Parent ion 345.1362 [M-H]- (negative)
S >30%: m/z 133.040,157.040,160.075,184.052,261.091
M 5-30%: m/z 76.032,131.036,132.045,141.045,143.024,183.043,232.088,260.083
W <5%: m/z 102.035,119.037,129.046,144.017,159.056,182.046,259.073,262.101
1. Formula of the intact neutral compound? C20H18N4O2
2. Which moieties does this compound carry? amide; benzene ring; imidazole
3. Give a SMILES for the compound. O=C(Nc1cccc(-n2ccnc2)c1)c1ccc(C(=O)NC2CC2)cc1
4. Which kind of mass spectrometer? Bruker timsTOF Pro 2
5. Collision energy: 60 eV
6. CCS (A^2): 195.8
